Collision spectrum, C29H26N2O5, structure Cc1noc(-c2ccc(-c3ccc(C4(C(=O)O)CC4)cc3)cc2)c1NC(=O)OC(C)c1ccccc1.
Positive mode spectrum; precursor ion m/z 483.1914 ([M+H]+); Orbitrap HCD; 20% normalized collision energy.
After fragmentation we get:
Ion m/z	int
105.0694	100
335.1392	12
307.1442	4
379.1290	4
265.0861	3
318.1133	2
290.1177	2
